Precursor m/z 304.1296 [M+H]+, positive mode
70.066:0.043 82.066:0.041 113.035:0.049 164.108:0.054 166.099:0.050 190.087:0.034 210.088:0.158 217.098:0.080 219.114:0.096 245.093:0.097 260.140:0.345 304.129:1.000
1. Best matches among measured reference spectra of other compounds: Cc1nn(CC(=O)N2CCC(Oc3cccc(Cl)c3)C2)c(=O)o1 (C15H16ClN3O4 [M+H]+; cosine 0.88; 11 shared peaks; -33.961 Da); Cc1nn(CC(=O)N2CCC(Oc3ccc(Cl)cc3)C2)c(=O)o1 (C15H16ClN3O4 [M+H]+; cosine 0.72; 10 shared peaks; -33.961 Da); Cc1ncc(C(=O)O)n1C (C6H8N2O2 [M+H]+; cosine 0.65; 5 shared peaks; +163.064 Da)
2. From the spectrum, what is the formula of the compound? C15H17N3O4
3. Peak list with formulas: 260.140 C14H18N3O2+; 210.088 C9H12N3O3+; 164.108 C10H14NO+
4. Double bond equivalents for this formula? 9
5. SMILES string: Cc1nn(CC(=O)N2CCC(Oc3ccccc3)C2)c(=O)o1
6. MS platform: Bruker timsTOF Pro 2
7. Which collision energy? 20 eV
8. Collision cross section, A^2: 171.2
